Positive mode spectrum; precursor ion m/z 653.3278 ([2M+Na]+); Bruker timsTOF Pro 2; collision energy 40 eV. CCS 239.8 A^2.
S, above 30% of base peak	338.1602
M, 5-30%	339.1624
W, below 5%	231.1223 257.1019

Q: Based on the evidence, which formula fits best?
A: C16H21N5O2
Q: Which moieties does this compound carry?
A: amide
Q: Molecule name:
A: N-{[(2R,5S)-5-(3-cyclopropyl-1H-1,2,4-triazol-5-yl)oxolan-2-yl]methyl}-3-methyl-1H-pyrrole-2-carboxamide
Q: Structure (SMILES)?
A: [nH]1ccc(C)c1C(=O)NCC1CCC(c2nc(C3CC3)n[nH]2)O1
